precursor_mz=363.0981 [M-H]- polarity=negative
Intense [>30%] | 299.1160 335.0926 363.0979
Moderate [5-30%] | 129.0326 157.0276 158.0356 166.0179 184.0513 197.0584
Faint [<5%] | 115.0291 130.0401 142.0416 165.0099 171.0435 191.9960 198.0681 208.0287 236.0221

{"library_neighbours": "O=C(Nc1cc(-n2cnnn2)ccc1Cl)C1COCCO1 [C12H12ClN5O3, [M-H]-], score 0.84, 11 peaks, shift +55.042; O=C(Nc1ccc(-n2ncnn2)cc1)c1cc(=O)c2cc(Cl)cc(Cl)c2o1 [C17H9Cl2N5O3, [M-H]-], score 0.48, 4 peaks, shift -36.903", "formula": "C15H17ClN6O3", "precursor_ion": "C15H16ClN6O3-", "smiles": "CN(C)C(=O)C1CCC(C(=O)Nc2cc(-n3cnnn3)ccc2Cl)O1", "instrument": "Bruker timsTOF Pro 2", "collision_energy": "20/40/60 eV combined", "ccs": "184.1"}
